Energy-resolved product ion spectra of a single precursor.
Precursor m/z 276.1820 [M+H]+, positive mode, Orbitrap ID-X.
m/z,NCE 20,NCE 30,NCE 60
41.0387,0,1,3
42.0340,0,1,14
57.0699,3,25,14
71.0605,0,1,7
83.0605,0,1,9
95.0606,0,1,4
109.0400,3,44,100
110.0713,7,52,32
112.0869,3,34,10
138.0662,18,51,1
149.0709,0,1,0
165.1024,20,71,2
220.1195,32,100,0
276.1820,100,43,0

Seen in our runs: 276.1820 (C14H22N5O+) tops the low-energy scan, 109.0400 (C5H5N2O+) tops the high-energy scan.
Q: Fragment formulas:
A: 220.1195 C10H14N5O+; 165.1024 C9H13N2O+; 138.0662 C6H8N3O+; 112.0869 C5H10N3+; 110.0713 C5H8N3+; 109.0400 C5H5N2O+; 57.0699 C4H9+; 42.0340 C2H4N+
Q: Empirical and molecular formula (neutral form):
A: C14H21N5O
Q: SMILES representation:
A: Cc1c(C(=O)N(C)c2cnn(C)c2)cnn1CC(C)C
